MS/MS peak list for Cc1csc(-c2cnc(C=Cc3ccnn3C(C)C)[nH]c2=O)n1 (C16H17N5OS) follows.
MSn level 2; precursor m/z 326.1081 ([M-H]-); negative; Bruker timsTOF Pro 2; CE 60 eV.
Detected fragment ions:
strong (>30%): 212.0575 118.0407 90.0341 [C6H4N-] 184.0510
medium (5-30%): 224.0564 133.0406 254.1031 182.0356 158.0364 117.0453 [C7H5N2-] 183.0426 134.0354 171.0302 144.0201
weak (<5%): 91.0295 [C5H3N2-] 238.0723 284.0623 [C13H10N5OS-] 92.0239 296.0623 [C14H10N5OS-] 210.0418
